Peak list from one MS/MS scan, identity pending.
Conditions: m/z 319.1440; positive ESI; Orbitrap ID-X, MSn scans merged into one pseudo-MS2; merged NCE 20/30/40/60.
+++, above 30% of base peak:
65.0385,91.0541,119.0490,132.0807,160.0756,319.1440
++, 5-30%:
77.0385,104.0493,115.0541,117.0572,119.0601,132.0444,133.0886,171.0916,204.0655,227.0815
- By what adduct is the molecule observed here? [M+H]+
- Computed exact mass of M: 318.1368
- Annotated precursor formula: C20H19N2O2+
- Note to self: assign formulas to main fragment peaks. 227.0815 C13H11N2O2+; 160.0756 C10H10NO+; 133.0886 C9H11N+; 132.0807 C9H10N+; 132.0444 C8H6NO+; 117.0572 C8H7N+; 104.0493 C7H6N+; 91.0541 C7H7+
- What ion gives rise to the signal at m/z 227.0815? C13H11N2O2+
- How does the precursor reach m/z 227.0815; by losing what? C7H8
- List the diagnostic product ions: 91.0541 = benzyl/tropylium, 77.0385 = phenyl
- What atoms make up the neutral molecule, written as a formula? C20H18N2O2
- Anyone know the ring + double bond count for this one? 13
- Substructure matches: amide; benzene ring
- Write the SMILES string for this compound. Cc1ccc(-c2cc(C(=O)N3CCCc4ccccc43)no2)cc1
